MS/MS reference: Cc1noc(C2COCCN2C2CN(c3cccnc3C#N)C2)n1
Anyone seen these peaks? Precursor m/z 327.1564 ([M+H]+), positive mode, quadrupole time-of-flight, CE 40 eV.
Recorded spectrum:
big peaks:
112.076; 130.041; 132.056; 158.072
mid-size peaks:
78.034; 86.061; 98.060; 103.030; 105.045; 111.068; 118.053; 131.061; 144.057; 145.066; 146.035; 146.071; 157.064; 167.082; 201.078
small peaks:
160.087
Collision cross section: 179.2
